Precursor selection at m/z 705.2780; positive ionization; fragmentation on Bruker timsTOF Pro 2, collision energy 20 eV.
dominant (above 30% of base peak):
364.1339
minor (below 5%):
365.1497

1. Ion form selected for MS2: [2M+Na]+
2. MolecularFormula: C17H21F2NO4
